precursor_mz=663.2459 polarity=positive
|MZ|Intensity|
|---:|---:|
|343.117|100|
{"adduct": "[2M+Na]+", "formula": "C18H16N4O2", "instrument": "Bruker timsTOF Pro 2", "collision_energy": "stepped 20/40/60 eV", "ccs": "254.5"}
